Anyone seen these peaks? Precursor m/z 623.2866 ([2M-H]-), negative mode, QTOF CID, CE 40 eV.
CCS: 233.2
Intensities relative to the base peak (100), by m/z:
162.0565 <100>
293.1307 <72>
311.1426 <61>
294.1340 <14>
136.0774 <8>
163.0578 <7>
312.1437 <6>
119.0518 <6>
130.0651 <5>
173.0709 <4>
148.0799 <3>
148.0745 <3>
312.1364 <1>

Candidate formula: C18H20N2O3
State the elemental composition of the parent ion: C36H39N4O6-
Give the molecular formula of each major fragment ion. 293.1307 C18H17N2O2-, 162.0565 C9H8NO2-, 136.0774 C8H10NO-, 130.0651 C9H8N-, 119.0518 C8H7O-
SMILES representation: O=C(NCCc1cccc(O)c1)NC1c2ccccc2CC1O
